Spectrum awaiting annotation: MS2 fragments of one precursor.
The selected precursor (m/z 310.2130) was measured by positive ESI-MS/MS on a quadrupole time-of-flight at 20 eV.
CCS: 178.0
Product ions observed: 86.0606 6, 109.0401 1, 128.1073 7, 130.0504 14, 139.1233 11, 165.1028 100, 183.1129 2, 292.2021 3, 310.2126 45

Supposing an [M+H]+ ion, M works out to 310.2130 - 1.0073 = 309.2057 Da.
Entry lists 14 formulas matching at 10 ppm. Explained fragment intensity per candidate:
C9H27N9OS -0.7 ppm, 20%
C16H27N3O3 +1.6 ppm, 100%
C10H28N7O2P +4.9 ppm, 19%
Going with C16H27N3O3 here - most fragments fit it, +1.6 ppm off, RDBE 5.
Consistent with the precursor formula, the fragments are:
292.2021 C16H26N3O2+, loss of water (H2O)
165.1028 C9H13N2O+, loss of C7H15NO2
139.1233 C8H15N2+, loss of C8H13NO3
128.1073 C7H14NO+, loss of C9H14N2O2
86.0606 C4H8NO+, loss of C12H20N2O2
Proposed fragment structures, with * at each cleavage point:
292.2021 *C(C)CC1COCCN1C(=O)c1cn(CCCC)nc1C
165.1028 *C(=O)c1cn(CCCC)nc1C
139.1233 *c1cn(CCCC)nc1C
128.1073 *C(C)CC1COCCN1*
Match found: C16H27N3O3 / CCCCn1cc(C(=O)N2CCOCC2CC(C)O)c(C)n1
